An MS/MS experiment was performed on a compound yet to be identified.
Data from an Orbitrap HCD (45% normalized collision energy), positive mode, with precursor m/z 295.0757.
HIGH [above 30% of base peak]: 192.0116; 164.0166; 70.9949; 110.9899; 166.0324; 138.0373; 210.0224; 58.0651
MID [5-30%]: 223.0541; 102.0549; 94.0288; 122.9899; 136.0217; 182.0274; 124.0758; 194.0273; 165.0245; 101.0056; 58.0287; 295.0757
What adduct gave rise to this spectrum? [M+H]+
Determine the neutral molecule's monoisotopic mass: 294.0674
Composition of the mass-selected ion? C13H15N2O4S+
Identify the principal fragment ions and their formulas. 192.0116 C9H6NO2S+; 164.0166 C8H6NOS+; 110.9899 C5H3OS+
Label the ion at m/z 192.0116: C9H6NO2S+
Determine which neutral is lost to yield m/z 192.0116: C4H9NO2
Formula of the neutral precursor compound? C13H14N2O4S
What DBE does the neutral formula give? 8
Notes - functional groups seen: carboxylic acid; amide; furan; thiazole
Annotation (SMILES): Cc1sc(-c2ccco2)nc1C(=O)N(C)C(C)C(=O)O
